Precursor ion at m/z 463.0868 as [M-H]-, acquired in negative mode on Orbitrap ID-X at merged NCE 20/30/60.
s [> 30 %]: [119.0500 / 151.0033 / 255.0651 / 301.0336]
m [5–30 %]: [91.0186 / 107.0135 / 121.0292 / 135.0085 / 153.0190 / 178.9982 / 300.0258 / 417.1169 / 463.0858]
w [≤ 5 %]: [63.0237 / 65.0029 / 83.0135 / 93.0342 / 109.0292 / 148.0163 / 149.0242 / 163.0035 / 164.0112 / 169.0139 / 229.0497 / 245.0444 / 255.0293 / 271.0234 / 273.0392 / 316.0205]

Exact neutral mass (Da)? 464.0955. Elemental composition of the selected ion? C21H19O12-. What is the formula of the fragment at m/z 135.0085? C7H3O3-. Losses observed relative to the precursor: C6H10O5 (an anhydrohexose) to 301.0336. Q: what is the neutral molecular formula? C21H20O12. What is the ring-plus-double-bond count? 12. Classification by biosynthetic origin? Shikimates and Phenylpropanoids / Flavonoids / Flavonols. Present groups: phenol; alcohol; glycoside; benzene ring. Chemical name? Spiraeoside. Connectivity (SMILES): c1c(O)cc(O)c2c(=O)c(O)c(-c3ccc(OC4OC(CO)C(O)C(O)C4O)c(O)c3)oc12. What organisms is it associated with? Allium cepa, Filipendula ulmaria, Pseudognaphalium affine, Filipendula vulgaris, among others.
